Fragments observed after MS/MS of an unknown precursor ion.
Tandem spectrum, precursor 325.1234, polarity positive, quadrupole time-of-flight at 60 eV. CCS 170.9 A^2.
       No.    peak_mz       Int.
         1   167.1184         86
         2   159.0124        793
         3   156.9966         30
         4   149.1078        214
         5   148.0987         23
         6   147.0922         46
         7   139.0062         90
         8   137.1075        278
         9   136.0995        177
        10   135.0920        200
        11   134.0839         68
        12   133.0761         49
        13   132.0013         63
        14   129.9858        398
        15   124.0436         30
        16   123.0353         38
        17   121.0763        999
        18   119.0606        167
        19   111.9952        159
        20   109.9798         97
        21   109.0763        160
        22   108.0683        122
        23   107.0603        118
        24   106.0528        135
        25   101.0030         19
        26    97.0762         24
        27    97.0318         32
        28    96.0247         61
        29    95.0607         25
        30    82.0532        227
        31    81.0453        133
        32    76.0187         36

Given [M+H]+, one obtains M = 325.1234 - 1.0073 = 324.1161 Da.
Mass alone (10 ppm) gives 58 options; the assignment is C15H18ClFN4O, error +2.5 ppm, RDBE 8.
Given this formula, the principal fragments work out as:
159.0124 C6H5ClFN2+, loss of C9H14N2O
149.1078 C9H13N2+, loss of C6H6ClFN2O
137.1075 C8H13N2+, loss of C7H6ClFN2O
135.0920 C8H11N2+, loss of C7H8ClFN2O
129.9858 C5H2ClFN+, loss of C10H17N3O
121.0763 C7H9N2+, loss of C8H10ClFN2O
82.0532 C4H6N2+, loss of C11H13ClFN2O
Assigned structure CCn1ccnc1C1OCCC1CNc1ncc(Cl)cc1F; molecular formula C15H18ClFN4O.
